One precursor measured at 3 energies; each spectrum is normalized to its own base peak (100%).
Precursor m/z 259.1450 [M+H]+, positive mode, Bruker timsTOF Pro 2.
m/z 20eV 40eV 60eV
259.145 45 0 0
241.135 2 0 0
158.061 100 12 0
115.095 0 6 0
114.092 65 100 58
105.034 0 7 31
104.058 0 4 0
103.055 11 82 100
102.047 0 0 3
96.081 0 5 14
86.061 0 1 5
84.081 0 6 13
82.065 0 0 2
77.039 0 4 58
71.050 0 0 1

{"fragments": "158.061 C10H8NO+, 114.092 C6H12NO+, 96.081 C6H10N+, 84.081 C5H10N+, 77.039 C6H5+", "formula": "C15H18N2O2", "smiles": "OC1CCCN(Cc2ncc(-c3ccccc3)o2)C1"}
